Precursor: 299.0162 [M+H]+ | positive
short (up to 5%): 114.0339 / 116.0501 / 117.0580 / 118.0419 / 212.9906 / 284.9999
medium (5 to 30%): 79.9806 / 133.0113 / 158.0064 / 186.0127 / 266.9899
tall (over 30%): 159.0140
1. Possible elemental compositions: C11H10N2O4S2 (+2.4 ppm), C14H9F3S2 (-2.9 ppm), C10H13Cl2FN2OS (-6.9 ppm), C15H6O7 (-8.2 ppm); 75 CHNOPSFCl formulas within 10 ppm
2. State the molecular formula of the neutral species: C11H10N2O4S2
3. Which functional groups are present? ester; methoxy; sulfonamide; benzene ring; thiazole
4. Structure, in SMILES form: O=C(OC)c1nc(-c2ccc(S(N)(=O)=O)cc2)cs1
5. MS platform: Bruker timsTOF Pro 2
6. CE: 40 eV
7. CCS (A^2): 168.3
